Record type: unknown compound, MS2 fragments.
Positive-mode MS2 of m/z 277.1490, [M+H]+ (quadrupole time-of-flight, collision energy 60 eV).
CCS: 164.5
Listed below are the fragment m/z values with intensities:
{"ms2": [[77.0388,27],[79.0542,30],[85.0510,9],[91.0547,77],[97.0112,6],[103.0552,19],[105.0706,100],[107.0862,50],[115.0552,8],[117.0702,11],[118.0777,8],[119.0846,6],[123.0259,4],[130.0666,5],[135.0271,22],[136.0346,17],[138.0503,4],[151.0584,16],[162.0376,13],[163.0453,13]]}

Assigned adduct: [M+H]+. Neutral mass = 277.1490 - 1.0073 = 276.1417 Da.
At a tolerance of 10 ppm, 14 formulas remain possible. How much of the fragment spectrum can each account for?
C11H21FN4OS -1.0 ppm, 82%
C14H20N4S +3.1 ppm, 99%
C11H18F2N4O2 +7.0 ppm, 84%
Formula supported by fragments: C14H20N4S, +3.1 ppm, RDBE 7.
Interpreting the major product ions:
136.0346 C8H8S+, loss of C6H13N4
135.0271 C8H7S+, loss of C6H14N4
107.0862 C8H11+, loss of C6H10N4S
105.0706 C8H9+, loss of C6H12N4S
103.0552 C8H7+, loss of C6H14N4S
91.0547 C7H7+, loss of C7H14N4S
77.0388 C6H5+, loss of C8H16N4S; phenyl
Proposed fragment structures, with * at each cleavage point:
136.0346 *Sc1ccc(C)c(C)c1
135.0271 *Sc1ccc(C)c(C)c1
107.0862 *c1ccc(C)c(C)c1
105.0706 *c1ccc(C)c(C)c1
It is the C14H20N4S compound drawn as CCCCn1nnnc1CSc1ccc(C)c(C)c1.
